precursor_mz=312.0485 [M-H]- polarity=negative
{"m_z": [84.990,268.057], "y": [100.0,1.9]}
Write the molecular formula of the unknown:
C14H10F3NO4
Identify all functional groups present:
carboxylic acid, benzene ring, trifluoromethyl
Can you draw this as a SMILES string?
O=C(O)c1c(-c2ccccc2OC(F)(F)F)noc1C1CC1
MS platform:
Orbitrap ID-X
Collision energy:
NCE 20
